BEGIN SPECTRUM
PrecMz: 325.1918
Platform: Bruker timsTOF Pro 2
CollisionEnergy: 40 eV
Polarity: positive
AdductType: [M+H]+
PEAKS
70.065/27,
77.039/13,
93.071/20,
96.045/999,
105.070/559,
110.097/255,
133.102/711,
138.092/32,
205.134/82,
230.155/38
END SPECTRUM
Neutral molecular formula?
C20H24N2O2
Suggested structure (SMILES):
Cc1ccccc1C(C)(C)C(=O)N1CCC(Oc2cccnc2)C1
Any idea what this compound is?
2-methyl-2-(2-methylphenyl)-1-[3-(pyridin-3-yloxy)pyrrolidin-1-yl]propan-1-one
